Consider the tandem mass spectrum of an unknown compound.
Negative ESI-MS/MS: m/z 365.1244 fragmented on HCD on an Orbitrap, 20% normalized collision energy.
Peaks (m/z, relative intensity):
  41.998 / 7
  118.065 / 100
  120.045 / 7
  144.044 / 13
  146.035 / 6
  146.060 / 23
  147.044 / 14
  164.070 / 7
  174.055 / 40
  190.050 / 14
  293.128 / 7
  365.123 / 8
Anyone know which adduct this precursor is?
[M-H]-
Provide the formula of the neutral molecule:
C19H18N4O4
Can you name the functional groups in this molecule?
carboxylic acid, amide, benzene ring
SMILES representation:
C(C)(C(=O)NC(Cc1ccccc1)C(=O)O)n1nnc2ccccc2c1=O
